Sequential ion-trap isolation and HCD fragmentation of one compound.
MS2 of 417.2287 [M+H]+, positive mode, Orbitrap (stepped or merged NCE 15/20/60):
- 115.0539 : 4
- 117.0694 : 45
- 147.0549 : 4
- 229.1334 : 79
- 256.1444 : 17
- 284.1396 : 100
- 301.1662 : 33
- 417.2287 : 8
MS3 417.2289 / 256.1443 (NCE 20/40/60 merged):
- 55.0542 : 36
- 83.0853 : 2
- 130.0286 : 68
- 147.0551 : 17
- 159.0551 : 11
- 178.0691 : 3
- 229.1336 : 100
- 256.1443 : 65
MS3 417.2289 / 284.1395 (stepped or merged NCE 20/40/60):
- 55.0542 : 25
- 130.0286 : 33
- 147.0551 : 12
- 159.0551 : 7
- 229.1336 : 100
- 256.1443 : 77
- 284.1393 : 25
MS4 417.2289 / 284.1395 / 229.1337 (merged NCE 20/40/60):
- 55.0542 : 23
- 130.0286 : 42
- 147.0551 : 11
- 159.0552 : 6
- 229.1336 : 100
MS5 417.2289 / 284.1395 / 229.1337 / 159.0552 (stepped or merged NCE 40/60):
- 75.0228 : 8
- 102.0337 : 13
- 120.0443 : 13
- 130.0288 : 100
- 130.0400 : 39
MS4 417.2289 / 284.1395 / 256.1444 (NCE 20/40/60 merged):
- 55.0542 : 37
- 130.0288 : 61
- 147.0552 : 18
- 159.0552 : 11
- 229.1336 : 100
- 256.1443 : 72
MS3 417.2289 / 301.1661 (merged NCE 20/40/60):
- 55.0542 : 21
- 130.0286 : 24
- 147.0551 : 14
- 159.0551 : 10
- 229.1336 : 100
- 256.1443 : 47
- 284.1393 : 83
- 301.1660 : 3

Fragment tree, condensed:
C25H29N4O2+, minus C10H11NO gives C15H18N3O+
C25H29N4O2+, minus C9H11N gives C16H18N3O2+, minus C2HNO gives C14H17N2O+, minus C5H10 gives C9H7N2O+
C25H29N4O2+, minus C9H11N gives C16H18N3O2+, minus CO gives C15H18N3O+
C25H29N4O2+, minus C9H8 gives C16H21N4O2+
- From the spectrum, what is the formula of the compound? C25H28N4O2
- Can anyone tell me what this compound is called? 2-[4-(AZEPAN-1-YL)-1-OXO-1,2-DIHYDROPHTHALAZIN-2-YL]-N-(2,3-DIHYDRO-1H-INDEN-1-YL)ACETAMIDE
- Deduced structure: O=C(Cn1nc(N2CCCCCC2)c2ccccc2c1=O)NC1CCc2ccccc21
